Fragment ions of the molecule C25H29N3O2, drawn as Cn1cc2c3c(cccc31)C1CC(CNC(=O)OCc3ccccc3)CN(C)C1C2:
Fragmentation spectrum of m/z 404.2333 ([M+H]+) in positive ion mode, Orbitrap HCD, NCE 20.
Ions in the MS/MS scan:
mz <- c(404.2343, 91.0539, 312.1716, 313.1795, 360.2438)
intensity <- c(100, 16, 6, 3, 3)
